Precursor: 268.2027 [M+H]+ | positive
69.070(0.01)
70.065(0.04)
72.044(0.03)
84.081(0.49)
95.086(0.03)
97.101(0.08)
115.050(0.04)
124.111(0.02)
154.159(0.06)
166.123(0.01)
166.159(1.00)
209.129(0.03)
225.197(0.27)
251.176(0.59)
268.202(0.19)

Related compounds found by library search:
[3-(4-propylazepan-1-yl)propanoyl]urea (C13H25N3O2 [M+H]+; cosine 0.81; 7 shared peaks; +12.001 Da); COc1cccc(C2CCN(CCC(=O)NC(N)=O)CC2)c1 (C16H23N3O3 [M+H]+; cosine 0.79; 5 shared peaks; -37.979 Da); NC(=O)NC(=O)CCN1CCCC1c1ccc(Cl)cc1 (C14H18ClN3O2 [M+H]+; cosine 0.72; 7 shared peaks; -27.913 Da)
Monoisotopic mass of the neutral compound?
267.1947
Molecular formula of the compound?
C14H25N3O2
Note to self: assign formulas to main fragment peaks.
251.176 C14H23N2O2+, 166.159 C11H20N+, 84.081 C5H10N+
What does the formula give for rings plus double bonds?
4
Structure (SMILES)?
C=CCN(CCC(=O)NC(N)=O)CC1CCCCC1
Which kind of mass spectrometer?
Bruker timsTOF Pro 2
Energy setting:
20/40/60 eV combined
CCS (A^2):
166.5
